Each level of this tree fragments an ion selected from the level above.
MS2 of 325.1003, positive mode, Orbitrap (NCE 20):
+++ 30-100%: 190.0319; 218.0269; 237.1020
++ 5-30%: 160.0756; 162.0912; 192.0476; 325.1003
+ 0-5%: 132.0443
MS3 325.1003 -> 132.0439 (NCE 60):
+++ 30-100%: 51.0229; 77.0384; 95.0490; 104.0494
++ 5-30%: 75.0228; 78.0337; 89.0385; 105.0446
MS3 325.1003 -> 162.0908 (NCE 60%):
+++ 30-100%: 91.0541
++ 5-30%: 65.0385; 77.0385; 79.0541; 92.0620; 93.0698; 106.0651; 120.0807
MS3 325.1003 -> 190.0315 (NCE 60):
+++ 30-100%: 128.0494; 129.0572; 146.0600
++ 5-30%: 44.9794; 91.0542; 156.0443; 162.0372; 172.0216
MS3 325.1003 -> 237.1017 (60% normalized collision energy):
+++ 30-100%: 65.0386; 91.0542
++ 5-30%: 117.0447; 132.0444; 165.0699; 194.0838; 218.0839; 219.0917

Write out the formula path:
C18H17N2O2S+ -(C10H11NOS)-> C8H6NO+
C18H17N2O2S+ -(C8H5NOS)-> C10H12NO+
C18H17N2O2S+ -(C8H9NO)-> C10H8NOS+
C18H17N2O2S+ -(C3H4OS)-> C15H13N2O+
{"adduct": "[M+H]+", "formula": "C18H16N2O2S", "smiles": "Cc1ccc(N2C(=O)CCSC23C(=O)Nc2ccccc23)cc1"}
